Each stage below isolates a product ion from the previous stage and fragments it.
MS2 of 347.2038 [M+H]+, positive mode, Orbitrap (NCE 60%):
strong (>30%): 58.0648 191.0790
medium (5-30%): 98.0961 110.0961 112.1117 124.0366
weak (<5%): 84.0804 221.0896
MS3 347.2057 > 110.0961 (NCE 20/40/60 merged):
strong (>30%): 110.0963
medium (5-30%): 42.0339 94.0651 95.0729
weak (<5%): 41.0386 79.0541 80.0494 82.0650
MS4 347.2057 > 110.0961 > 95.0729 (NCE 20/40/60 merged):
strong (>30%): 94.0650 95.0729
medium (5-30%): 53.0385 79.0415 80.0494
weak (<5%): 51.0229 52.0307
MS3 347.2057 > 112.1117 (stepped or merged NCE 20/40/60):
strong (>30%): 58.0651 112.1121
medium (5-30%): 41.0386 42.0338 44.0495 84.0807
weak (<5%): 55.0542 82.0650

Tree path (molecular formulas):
C16H26F3N4O+ -(C9H14F3N3O)-> C7H12N+ -(CH3)-> C6H9N+
C16H26F3N4O+ -(C9H12F3N3O)-> C7H14N+
- Give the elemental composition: C16H25F3N4O
- Which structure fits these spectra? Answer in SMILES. Cc1nn(CC(F)(F)F)c(C)c1CC(=O)NCC1CCCN(C)C1
